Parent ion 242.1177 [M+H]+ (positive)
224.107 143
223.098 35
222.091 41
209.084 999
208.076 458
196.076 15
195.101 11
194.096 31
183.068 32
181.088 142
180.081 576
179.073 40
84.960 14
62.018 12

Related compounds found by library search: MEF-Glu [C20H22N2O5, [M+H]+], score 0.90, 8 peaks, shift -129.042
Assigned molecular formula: C15H15NO2
Looking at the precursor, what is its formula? C15H16NO2+
Classification: Benzene and substituted derivatives / Benzoic acids and derivatives
Which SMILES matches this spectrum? Cc1cccc(Nc2ccccc2C(=O)O)c1C
Which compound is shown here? mefenamic acid
Instrument: Orbitrap ID-X
Collision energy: 60% (normalized)
